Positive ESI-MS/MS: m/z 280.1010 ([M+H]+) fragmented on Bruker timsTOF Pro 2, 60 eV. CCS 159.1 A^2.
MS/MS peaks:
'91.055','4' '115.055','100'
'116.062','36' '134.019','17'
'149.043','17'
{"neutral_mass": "279.0929", "precursor_ion": "C14H18NO3S+", "fragments": "149.043 C9H9S+, 134.019 C8H6S+, 116.062 C9H8+, 115.055 C9H7+, 91.055 C7H7+", "diagnostic_ions": "91.055 = benzyl/tropylium", "formula": "C14H17NO3S", "rdbe": "7", "groups": "carboxylic acid; amide; thioether; benzene ring", "smiles": "CC(C(=O)O)N(C)C(=O)C1SCCc2ccccc21"}
